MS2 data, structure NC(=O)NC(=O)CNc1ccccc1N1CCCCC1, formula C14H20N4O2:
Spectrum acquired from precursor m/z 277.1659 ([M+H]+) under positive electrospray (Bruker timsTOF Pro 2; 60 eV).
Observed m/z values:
+++ (above 30% of base peak): [118.053, 119.061, 130.066, 133.077, 145.077, 173.108]
++ (5-30%): [92.050, 131.062, 132.069, 146.084, 147.092]
Collision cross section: 162.9
